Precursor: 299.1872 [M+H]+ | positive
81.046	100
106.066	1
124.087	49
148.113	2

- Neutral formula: C17H22N4O
- Neutral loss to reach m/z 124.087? C11H13NO
- Determine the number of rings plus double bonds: 9
- Name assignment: 1-(2-methyl-1,2,3,4-tetrahydroquinolin-1-yl)-2-{methyl[(1H-pyrazol-3-yl)methyl]amino}ethan-1-one
- Structure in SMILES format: CC1CCc2ccccc2N1C(=O)CN(C)Cc1cc[nH]n1
- Instrument: Bruker timsTOF Pro 2
- Which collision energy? 40 eV
- CCS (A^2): 172.8
